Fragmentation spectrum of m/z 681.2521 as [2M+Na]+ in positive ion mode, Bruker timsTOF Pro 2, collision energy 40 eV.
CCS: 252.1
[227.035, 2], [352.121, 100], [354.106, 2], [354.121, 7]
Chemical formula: C16H19N5OS. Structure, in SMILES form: CC(C)N1CCC(Sc2nnc3n(C)c4ccccc4n23)C1=O.
